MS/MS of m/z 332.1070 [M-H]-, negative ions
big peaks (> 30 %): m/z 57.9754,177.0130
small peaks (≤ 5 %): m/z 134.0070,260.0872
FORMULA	C16H19N3O3S
PRECURSOR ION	C16H18N3O3S-
FRAGMENTS	177.0130 C8H5N2OS-
SMILES	c1(=S)[nH]c2ccccc2c(=O)n1C1CCN(C(=O)OCC)CC1
NAME	ethyl 4-(4-oxo-2-thioxo-1,4-dihydro-3(2H)-quinazolinyl)-1-piperidinecarboxylate
INSTRUMENT	Orbitrap ID-X
COLLISION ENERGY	NCE 60
